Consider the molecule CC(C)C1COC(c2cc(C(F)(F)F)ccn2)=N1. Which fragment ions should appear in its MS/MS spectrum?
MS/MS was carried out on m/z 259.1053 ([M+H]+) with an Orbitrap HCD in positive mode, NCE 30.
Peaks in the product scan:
strong (>30%): 69.0697 [C5H9+] 173.0321 [C7H4F3N2+] 259.1051 [C12H14F3N2O+]
medium (5-30%): 45.0335 [C2H5O+] 191.0426 [C7H6F3N2O+] 192.0266 203.0428 [C8H6F3N2O+]
weak (<5%): 41.0386 [C3H5+] 87.0802 [C5H11O+] 164.0317 217.0582 [C9H8F3N2O+]
